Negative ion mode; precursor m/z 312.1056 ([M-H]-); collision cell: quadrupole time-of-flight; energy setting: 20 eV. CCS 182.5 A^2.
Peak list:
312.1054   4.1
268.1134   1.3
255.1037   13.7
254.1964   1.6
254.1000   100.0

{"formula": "C15H17F2NO4", "rdbe": "7", "groups": "carboxylic acid, amide, benzene ring, piperidine", "smiles": "O=C(O)COc1ccc(C(=O)N2CCC(C(F)F)CC2)cc1"}
